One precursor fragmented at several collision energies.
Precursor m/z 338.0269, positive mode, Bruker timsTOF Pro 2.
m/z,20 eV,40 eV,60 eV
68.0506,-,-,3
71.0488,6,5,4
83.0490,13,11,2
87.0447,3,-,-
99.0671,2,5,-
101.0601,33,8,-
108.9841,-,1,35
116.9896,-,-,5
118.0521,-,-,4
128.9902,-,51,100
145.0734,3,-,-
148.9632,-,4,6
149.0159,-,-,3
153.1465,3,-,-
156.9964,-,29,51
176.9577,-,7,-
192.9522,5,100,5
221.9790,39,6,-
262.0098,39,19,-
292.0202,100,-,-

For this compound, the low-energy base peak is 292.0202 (C11H12ClFNO3S+) and the high-energy base peak is 128.9902 (C6H3ClF+).
Question: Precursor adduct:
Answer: [M+H]+
Question: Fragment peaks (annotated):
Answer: 292.0202 C11H12ClFNO3S+, 262.0098 C10H10ClFNO2S+, 221.9790 C7H6ClFNO2S+, 192.9522 C6H3ClFO2S+, 128.9902 C6H3ClF+, 108.9841 C6H2Cl+, 101.0601 C5H9O2+, 83.0490 C5H7O+
Question: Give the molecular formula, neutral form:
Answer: C12H13ClFNO5S
Question: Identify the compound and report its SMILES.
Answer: O=C(O)C(NS(=O)(=O)c1cccc(Cl)c1F)C1CCOC1
Question: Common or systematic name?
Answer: 2-(3-chloro-2-fluorobenzenesulfonamido)-2-(oxolan-3-yl)acetic acid
